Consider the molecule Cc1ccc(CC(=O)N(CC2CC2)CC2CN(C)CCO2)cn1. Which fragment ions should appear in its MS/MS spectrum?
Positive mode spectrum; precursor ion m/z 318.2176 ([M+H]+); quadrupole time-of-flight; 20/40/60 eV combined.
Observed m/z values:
77.039:7
106.066:29
114.092:31
131.118:12
134.061:80
185.165:75
188.108:20
318.218:100
CCS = 173.8
